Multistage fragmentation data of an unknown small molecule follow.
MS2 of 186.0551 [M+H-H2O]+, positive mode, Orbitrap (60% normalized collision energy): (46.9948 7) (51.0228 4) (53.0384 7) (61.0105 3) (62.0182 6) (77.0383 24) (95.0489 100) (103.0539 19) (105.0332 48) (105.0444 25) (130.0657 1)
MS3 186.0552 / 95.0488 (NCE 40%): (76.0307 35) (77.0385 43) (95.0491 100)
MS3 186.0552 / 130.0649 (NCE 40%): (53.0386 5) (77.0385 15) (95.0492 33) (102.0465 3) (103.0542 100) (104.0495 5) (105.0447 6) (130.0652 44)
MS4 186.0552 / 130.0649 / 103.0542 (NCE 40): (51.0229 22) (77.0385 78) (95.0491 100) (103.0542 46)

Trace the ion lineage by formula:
C11H8NO2+, minus C2O2 gives C9H8N+, minus CHN gives C8H7+
Q: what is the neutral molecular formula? C11H9NO3. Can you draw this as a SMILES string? Cc1nc(C(=O)O)c(-c2ccccc2)o1.
